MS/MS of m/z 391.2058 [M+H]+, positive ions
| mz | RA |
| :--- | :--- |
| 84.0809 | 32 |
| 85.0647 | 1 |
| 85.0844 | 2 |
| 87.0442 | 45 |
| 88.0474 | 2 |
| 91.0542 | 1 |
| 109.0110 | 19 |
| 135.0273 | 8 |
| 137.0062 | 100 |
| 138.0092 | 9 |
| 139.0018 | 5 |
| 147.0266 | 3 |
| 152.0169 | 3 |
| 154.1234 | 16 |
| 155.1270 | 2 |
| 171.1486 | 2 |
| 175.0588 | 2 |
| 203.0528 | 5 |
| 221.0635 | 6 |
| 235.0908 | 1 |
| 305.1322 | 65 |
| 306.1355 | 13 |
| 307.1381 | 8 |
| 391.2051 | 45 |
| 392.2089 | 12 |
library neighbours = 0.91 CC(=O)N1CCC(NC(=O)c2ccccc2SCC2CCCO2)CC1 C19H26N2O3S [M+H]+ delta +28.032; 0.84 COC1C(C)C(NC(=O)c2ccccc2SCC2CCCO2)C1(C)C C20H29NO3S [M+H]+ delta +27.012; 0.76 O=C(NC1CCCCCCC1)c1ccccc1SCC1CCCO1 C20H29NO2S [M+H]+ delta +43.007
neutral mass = 390.1977
formula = C21H30N2O3S
smiles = CC(C)C(=O)N1CCC(NC(=O)c2ccccc2SCC2CCCO2)CC1
name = N-[1-(2-methylpropanoyl)piperidin-4-yl]-2-{[(oxolan-2-yl)methyl]sulfanyl}benzamide
instrument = Bruker timsTOF Pro 2
collision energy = stepped 20/40/60 eV
ccs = 194.5
